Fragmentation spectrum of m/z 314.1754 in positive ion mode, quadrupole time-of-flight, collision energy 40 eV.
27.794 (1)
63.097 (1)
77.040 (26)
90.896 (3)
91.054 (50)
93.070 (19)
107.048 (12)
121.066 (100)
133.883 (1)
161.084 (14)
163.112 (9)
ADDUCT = [M+H]+
FORMULA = C19H23NO3
RDBE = 9
SMILES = CC(C)OCc1ccc(CNC(=O)COc2ccccc2)cc1
